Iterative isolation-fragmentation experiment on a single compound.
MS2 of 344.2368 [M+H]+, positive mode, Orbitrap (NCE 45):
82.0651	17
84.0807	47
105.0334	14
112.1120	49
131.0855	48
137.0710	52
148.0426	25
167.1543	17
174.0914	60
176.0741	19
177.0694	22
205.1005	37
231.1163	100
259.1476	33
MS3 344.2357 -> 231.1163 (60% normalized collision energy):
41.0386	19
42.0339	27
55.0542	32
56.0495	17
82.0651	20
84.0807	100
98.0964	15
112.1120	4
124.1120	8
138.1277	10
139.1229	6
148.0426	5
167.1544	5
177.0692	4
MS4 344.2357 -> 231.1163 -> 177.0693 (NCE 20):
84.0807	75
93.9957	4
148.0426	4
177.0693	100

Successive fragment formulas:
C17H34N3O2S+ -(C7H15N)-> C10H19N2O2S+ -(C4H6)-> C6H13N2O2S+
Formula: C17H33N3O2S
Smiles: CC1CC(C)CN(S(=O)(=O)N2CCC(N3CCCCC3)CC2)C1
